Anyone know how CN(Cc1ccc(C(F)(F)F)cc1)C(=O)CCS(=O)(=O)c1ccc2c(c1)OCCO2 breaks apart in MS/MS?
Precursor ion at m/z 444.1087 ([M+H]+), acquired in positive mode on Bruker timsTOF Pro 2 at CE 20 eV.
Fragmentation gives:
150.023:9[C4H8NO3S+] 159.042:6[C8H6F3+] 183.012:47 190.085:8 244.095:25[C12H13F3NO+] 255.032:26[C11H11O5S+] 308.058:10 341.046:7 404.097:5[C20H19FNO5S+] 424.102:3[C20H20F2NO5S+] 444.110:100[C20H21F3NO5S+]
Ion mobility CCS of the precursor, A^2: 205.5
